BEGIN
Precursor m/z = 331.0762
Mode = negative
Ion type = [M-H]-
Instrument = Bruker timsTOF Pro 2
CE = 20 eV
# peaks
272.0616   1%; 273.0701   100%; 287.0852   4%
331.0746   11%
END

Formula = C16H16N2O4S
Fragments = 287.0852 C15H15N2O2S-; 273.0701 C14H13N2O2S-
Neutral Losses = CO2 (carbon dioxide) to 287.0852
Groups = carboxylic acid, amide, benzene ring, thiazole
Smiles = Cc1cc(OCC(=O)O)ccc1NC(=O)c1csc(C2CC2)n1
